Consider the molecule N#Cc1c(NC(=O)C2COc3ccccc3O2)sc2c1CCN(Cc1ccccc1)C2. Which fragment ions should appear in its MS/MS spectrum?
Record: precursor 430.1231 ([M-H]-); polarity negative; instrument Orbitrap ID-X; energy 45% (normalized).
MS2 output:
dominant (over 30%): m/z 121.0291 [C7H5O2-], 149.0237 [C8H5O3-]
intermediate (5 to 30%): m/z 93.0342 [C6H5O-], 311.0493 [C16H11N2O3S-]
minor (up to 5%): m/z 150.0252 [C7H6N2S-], 161.0174 [C8H5N2S-], 430.1234 [C24H20N3O3S-]
